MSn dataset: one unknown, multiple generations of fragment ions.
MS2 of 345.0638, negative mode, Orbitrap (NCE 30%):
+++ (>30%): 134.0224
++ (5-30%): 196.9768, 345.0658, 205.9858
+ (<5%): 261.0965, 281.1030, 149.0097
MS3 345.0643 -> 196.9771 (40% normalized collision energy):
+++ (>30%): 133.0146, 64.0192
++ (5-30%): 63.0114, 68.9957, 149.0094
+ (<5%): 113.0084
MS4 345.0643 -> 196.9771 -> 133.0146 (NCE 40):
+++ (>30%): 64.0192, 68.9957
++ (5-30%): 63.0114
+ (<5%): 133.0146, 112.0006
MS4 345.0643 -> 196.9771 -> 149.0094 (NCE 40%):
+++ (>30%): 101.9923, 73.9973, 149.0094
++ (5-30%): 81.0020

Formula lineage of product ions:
C13H12F3N4O2S- -(C8H10N3)-> C5H2F3NO2S- -(O2S)-> C5H2F3N-
C13H12F3N4O2S- -(C8H10N3)-> C5H2F3NO2S- -(OS)-> C5H2F3NO-
Ion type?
[M-H]-
Formula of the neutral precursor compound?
C13H13F3N4O2S
Assigned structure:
O=S(=O)(Nc1cnc(CC2CC2)nc1)c1c[nH]c(C(F)(F)F)c1
